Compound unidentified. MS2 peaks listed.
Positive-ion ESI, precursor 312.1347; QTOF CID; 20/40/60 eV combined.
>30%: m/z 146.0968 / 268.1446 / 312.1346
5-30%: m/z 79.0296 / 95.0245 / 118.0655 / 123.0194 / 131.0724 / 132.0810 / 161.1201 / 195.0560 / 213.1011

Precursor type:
[M+H]+
Can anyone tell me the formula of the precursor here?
C17H18N3O3+
Fragment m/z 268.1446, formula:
C16H18N3O+
Mass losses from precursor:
CO2 (carbon dioxide) to 268.1446
Empirical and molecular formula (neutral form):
C17H17N3O3
Suggested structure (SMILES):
CC1CCCN(C(=O)c2cnc(C(=O)O)cn2)c2ccccc21
Library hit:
5-(5-methyl-2,3,4,5-tetrahydro-1H-1-benzazepine-1-carbonyl)pyrazine-2-carboxylic acid
